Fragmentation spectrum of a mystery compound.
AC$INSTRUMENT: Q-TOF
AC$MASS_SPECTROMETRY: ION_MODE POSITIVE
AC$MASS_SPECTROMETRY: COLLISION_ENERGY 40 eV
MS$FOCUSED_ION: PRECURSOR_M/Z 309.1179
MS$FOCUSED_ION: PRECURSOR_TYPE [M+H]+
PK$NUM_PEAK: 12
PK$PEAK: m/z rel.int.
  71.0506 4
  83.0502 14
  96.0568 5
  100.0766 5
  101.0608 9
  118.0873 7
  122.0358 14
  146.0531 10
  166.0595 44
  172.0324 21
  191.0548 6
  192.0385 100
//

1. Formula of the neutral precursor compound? C11H15F3N4O3
2. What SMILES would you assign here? O=C(Nc1ccn(CC(F)(F)F)n1)NC1(CO)CCOC1
